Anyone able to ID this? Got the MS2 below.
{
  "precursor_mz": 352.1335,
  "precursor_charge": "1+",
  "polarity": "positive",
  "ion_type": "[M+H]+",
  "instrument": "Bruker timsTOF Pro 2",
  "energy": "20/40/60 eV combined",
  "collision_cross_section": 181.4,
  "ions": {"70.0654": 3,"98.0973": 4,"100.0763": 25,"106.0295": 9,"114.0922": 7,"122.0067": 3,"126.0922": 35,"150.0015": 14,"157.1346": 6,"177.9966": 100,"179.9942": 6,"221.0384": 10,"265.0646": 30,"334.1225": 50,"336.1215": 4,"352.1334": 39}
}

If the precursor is [M+H]+, then M = 352.1335 - 1.0073 = 351.1262 Da.
How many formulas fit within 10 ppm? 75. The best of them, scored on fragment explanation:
C15H19FN5O2P +0.5 ppm, 62%
C10H20F3N3O7 +2.5 ppm, 69%
C16H21N3O4S +2.7 ppm, 97%
C14H18FN7OS -4.4 ppm, 70%
C16H21F4NOS -5.1 ppm, 65%
C16H21N3O4S explains the most fragment signal, so it is taken as the formula (+2.7 ppm, 8 rings plus double bonds).
Diagnostic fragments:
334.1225 C16H20N3O3S+, loss of water (H2O)
265.0646 C12H13N2O3S+, loss of morpholine (C4H9NO)
221.0384 C10H9N2O2S+, loss of C6H13NO2
177.9966 C8H4NO2S+, loss of C8H18N2O2
157.1346 C8H17N2O+, loss of C8H5NO3S
150.0015 C7H4NOS+, loss of C9H18N2O3
126.0922 C7H12NO+, loss of C9H10N2O3S
114.0922 C6H12NO+, loss of C10H10N2O3S
100.0763 C5H10NO+, loss of C11H12N2O3S; methylene-morpholinium
Everything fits CN(CC(O)CN1CCOCC1)C(=O)c1csc(-c2ccoc2)n1, a C16H21N3O4S molecule.
